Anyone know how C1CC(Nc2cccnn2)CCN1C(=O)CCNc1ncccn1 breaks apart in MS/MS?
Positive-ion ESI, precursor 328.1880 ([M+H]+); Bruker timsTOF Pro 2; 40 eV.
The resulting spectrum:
Strong [> 30 %] at m/z 108.0561.
Medium [5–30 %] at m/z 84.0811	96.0560	138.0923	150.0670	179.1292.
Weak [≤ 5 %] at m/z 79.0302	162.1025	233.1404.
